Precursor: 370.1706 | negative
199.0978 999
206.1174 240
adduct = [M-H]-
neutral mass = 371.1780
candidate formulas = C19H25N5OS (-0.3 ppm), C16H23F2N5O3 (+2.6 ppm), C16H23F6N3 (-4.7 ppm); 27 CHNOPSFCl formulas within 5 ppm
formula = C19H25N5OS
precursor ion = C19H24N5OS-
instrument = Orbitrap ID-X
collision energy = 30% (normalized)
